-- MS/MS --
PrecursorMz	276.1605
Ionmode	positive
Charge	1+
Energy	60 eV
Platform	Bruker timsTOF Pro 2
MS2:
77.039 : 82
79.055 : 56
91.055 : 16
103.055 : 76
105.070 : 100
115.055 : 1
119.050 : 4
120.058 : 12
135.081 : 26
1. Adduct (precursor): [M+H-NH3]+
2. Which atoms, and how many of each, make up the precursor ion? C16H22NO3+
3. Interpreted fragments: 105.070 C8H9+; 103.055 C8H7+; 77.039 C6H5+
4. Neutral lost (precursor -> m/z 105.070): C8H13NO3
5. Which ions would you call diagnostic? 91.055 = benzyl/tropylium; 77.039 = phenyl
6. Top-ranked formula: C16H24N2O3
7. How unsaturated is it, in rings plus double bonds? 6
8. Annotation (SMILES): N(CC(N)=O)(C(=O)CC(C)c1ccccc1OC)C(C)C
